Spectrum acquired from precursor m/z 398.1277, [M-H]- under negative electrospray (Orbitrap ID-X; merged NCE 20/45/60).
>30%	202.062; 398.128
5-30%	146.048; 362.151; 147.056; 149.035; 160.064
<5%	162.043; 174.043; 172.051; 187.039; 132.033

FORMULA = C21H22ClN3O3
SMILES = Cn1c(=O)[nH]c2ccc(C(=O)NCC3(c4ccccc4Cl)CCOCC3)cc21
